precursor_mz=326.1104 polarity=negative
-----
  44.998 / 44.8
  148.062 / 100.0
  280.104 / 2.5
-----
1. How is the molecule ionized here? [M+HCOO]-
2. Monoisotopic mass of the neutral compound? 281.1124
3. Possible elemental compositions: C9H17F2N5OS (0.0 ppm), C11H15N5O4 (-0.7 ppm), C13H22Cl2FN (+3.1 ppm), C6H15F4N5O3 (+3.9 ppm), C12H16FN5S (+4.1 ppm); 9 CHNOPSFCl formulas within 5 ppm
4. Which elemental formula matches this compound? C11H15N5O4
5. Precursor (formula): C12H16N5O6-
6. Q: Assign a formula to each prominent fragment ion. 148.062 C6H6N5-
7. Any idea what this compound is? N6-Methyladenosine
8. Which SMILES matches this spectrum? CNc1ncnc2c1ncn2C1OC(CO)C(O)C1O
9. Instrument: Orbitrap ID-X
10. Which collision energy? NCE 20%
